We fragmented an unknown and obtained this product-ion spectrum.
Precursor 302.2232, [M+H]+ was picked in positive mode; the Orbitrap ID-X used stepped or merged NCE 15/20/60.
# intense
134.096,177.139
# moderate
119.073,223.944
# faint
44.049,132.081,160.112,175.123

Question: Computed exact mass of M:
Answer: 301.2154
Question: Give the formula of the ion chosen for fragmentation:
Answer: C18H28N3O+
Question: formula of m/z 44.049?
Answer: C2H6N+
Question: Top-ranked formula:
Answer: C18H27N3O
Question: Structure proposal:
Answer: Cc1cccc(N2CCN(C(=O)NC3CCCCC3)CC2)c1
